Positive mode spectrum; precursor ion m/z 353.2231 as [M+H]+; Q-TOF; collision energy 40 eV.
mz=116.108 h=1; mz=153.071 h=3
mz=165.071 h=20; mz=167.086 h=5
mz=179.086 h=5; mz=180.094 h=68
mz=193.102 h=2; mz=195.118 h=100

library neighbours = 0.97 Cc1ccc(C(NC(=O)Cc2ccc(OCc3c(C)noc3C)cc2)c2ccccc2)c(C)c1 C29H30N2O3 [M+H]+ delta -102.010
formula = C22H28N2O2
name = N-[bis(3-methylphenyl)methyl]-4-(hydroxymethyl)piperidine-1-carboxamide
smiles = Cc1cccc(C(NC(=O)N2CCC(CO)CC2)c2cccc(C)c2)c1
